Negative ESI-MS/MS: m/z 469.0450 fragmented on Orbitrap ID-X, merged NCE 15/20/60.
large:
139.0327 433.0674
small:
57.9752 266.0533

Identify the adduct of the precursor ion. [M+Cl]-
Which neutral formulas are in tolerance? C16H28Cl2O5S2 (+0.2 ppm), C15H20ClN4O7P (-0.5 ppm), C18H19ClN6OS2 (+1.3 ppm), C26H12ClFN4 (+4.9 ppm); 167 CHNOPSFCl formulas within 5 ppm
Elemental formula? C18H19ClN6OS2
Elemental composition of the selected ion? C18H19Cl2N6OS2-
Major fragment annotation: 433.0674 C18H18ClN6OS2-, 57.9752 CNS-
Which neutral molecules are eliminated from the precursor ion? ClH (hydrogen chloride) to 433.0674
Detected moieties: amide; thioether; benzene ring; pyrimidine; aryl chloride
Structure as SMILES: n1c(C)cc(C)nc1SCc1nnc(SCC(=O)Nc2cccc(Cl)c2)n1C
